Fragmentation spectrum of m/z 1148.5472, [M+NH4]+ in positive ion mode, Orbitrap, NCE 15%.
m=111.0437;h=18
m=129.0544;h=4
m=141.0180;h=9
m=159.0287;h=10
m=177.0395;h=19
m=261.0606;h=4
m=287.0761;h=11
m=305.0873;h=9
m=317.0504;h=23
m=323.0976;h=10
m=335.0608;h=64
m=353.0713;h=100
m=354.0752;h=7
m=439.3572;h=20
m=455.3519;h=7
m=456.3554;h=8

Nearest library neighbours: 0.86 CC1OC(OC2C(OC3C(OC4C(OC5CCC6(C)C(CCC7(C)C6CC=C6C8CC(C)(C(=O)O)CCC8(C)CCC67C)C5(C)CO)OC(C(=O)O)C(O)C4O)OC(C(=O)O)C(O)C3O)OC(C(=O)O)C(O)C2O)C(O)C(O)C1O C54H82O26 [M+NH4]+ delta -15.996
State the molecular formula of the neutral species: C54H82O25
Product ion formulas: 455.3519 C30H47O3+; 439.3572 C30H47O2+; 323.0976 C12H19O10+; 305.0873 C12H17O9+; 287.0761 C12H15O8+; 261.0606 C10H13O8+; 129.0544 C6H9O3+; 111.0437 C6H7O2+
Structural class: Lipids and lipid-like molecules > Prenol lipids > Terpene glycosides
Anyone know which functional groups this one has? carboxylic acid, alcohol, glycoside
2D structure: CC1OC(OC2C(OC3C(OC4C(OC5CCC6(C)C(CCC7(C)C6CC=C6C8CC(C)(C(=O)O)CCC8(C)CCC67C)C5(C)C)OC(C(=O)O)C(O)C4O)OC(C(=O)O)C(O)C3O)OC(C(=O)O)C(O)C2O)C(O)C(O)C1O
